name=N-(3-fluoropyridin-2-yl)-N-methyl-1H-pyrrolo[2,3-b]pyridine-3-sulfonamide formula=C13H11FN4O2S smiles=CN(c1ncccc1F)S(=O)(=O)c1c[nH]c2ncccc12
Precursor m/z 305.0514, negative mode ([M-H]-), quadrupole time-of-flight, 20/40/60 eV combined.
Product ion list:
115.030 31
116.038 100
132.033 30
180.000 94
206.060 12
221.084 31
241.089 3
285.046 42
305.052 44
